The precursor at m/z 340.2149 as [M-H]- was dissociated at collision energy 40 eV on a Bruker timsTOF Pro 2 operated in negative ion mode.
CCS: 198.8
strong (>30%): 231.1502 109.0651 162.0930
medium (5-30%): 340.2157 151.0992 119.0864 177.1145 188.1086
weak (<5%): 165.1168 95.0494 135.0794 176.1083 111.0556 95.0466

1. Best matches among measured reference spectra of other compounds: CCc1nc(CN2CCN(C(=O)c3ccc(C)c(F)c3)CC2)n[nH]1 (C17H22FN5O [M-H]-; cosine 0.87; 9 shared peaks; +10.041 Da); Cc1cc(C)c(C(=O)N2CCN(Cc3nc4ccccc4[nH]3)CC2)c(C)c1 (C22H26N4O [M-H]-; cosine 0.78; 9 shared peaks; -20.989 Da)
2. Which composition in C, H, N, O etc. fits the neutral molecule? C19H27N5O
3. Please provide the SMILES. CCc1nc(CN2CCN(C(=O)c3ccc(C(C)C)cc3)CC2)n[nH]1
